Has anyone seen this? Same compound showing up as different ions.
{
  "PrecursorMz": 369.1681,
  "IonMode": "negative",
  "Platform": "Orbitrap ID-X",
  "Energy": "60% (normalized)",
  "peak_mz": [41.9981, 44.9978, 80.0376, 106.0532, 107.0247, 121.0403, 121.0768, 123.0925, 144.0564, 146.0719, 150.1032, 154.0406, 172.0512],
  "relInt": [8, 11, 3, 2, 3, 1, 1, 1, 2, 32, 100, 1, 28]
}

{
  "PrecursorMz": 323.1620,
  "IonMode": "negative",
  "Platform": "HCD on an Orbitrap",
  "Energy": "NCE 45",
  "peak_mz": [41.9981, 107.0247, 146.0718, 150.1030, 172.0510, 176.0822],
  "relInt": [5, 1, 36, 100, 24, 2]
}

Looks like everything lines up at 324.1699 from 369.1681 as [M+HCOO]-, 324.1693 from 323.1620 as [M-H]- neutral.
FORMULA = C17H20N6O
FRAGMENTS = from the [M+HCOO]- precursor, 172.0512 C9H6N3O-; 150.1032 C8H12N3-; 146.0719 C8H8N3-; 41.9981 CNO-
NAME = N-{8-methylimidazo[1,2-a]pyridin-6-yl}-3-(1H-pyrazol-4-yl)piperidine-1-carboxamide
SMILES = Cc1cc(NC(=O)N2CCCC(c3cn[nH]c3)C2)cn2ccnc12
